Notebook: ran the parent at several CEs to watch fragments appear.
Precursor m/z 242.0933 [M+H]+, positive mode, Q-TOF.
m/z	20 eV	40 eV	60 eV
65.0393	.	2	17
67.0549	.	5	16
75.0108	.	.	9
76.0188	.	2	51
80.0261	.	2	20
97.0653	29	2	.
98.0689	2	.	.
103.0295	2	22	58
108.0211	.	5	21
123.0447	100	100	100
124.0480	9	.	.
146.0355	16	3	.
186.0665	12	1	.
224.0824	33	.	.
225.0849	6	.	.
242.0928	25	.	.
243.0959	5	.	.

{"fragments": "224.0824 C13H10N3O+; 186.0665 C10H8N3O+; 146.0355 C7H4N3O+; 123.0447 C7H7O2+; 103.0295 C6H3N2+; 97.0653 C6H9O+; 76.0188 C5H2N+; 67.0549 C5H7+", "formula": "C13H11N3O2", "smiles": "n1cc(C#N)ccc1NC(=O)c1ccc(CC)o1"}
